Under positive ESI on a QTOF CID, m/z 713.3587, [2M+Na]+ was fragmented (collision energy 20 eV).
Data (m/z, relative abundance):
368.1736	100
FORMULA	C22H23N3O
